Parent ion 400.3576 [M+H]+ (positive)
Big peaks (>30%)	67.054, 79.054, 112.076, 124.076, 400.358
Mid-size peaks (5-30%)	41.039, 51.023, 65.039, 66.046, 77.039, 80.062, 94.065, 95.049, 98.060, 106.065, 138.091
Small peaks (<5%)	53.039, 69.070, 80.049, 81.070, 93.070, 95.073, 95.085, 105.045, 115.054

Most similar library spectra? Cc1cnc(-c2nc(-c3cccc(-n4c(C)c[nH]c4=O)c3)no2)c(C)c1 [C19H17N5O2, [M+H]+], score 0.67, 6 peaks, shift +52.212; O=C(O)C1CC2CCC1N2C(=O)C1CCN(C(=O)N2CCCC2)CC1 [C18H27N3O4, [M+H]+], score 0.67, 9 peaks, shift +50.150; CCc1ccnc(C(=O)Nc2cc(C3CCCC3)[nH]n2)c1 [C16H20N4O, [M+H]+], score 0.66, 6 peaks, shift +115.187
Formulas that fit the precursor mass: C27H45NO (+0.5 ppm), C24H46FNO2 (-2.3 ppm), C20H42FN7 (+4.4 ppm)
Which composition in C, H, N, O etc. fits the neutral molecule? C27H45NO
Classification: Steroids and steroid derivatives
What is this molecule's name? Olesoxime
Structure, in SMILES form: CC(C)CCCC(C)C1CCC2C3CCC4=CC(=NO)CCC4(C)C3CCC12C
Which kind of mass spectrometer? Orbitrap ID-X, MSn scans merged into one pseudo-MS2
Energy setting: merged NCE 20/40/60
